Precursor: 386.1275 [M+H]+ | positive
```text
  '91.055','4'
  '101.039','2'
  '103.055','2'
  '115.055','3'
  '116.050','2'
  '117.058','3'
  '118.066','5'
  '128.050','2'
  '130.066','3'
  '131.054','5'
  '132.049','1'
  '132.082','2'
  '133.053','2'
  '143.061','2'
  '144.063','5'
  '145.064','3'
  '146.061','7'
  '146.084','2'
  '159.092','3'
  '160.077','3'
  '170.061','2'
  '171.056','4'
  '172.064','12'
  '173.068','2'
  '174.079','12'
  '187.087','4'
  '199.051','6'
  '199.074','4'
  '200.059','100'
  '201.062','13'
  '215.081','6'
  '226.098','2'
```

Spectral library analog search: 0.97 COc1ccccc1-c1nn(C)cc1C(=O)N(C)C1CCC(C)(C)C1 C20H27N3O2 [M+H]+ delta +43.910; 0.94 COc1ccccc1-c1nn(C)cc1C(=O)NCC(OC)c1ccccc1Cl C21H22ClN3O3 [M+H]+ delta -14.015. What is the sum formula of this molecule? C20H20ClN3O3. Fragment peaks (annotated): 215.081 C12H11N2O2+; 199.051 C11H7N2O2+; 146.061 C9H8NO+. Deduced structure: COc1ccccc1-c1nn(C)cc1C(=O)NCCOc1ccc(Cl)cc1. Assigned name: N-[2-(4-chlorophenoxy)ethyl]-3-(2-methoxyphenyl)-1-methyl-1H-pyrazole-4-carboxamide. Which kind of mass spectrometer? Bruker timsTOF Pro 2. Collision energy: 60 eV. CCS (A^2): 194.3.
